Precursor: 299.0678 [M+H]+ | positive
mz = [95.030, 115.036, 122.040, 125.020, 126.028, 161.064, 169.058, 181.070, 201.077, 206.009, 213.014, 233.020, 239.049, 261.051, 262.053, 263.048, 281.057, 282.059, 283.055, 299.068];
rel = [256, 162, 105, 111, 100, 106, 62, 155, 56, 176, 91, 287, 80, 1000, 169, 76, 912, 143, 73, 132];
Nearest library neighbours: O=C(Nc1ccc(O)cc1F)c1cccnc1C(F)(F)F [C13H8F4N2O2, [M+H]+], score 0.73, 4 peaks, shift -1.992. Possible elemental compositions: C10H13F3N2O3S (+2.1 ppm), C21H8F2 (+3.7 ppm), C10H11ClN6O3 (+8.1 ppm), C16H11FN2OS (+9.8 ppm); 61 CHNOPSFCl formulas within 10 ppm. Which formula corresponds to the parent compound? C10H13F3N2O3S. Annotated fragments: 281.057 C10H12F3N2O2S+, 261.051 C10H11F2N2O2S+, 125.020 C7H3F2+. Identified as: 4-[(2-hydroxypropyl)amino]-3-(trifluoromethyl)benzene-1-sulfonamide. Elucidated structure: CC(O)CNc1ccc(S(N)(=O)=O)cc1C(F)(F)F. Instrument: Bruker timsTOF Pro 2. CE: 20/40/60 eV combined. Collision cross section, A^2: 163.4.
